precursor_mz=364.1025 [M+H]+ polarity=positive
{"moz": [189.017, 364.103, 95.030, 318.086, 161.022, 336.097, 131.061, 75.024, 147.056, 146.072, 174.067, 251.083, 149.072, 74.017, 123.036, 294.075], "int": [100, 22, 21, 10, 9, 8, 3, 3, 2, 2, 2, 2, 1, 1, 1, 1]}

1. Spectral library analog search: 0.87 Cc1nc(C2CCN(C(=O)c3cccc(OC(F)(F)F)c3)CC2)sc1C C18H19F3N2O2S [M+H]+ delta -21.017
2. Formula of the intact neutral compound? C16H12F3N5O2
3. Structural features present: amide; benzene ring; trifluoromethyl
4. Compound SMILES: Cc1ccc(-n2cnnn2)cc1NC(=O)c1ccc(OC(F)(F)F)cc1
5. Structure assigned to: N-[2-methyl-5-(1H-1,2,3,4-tetrazol-1-yl)phenyl]-4-(trifluoromethoxy)benzamide
6. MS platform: Bruker timsTOF Pro 2
7. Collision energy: 20/40/60 eV combined
8. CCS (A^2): 192.6
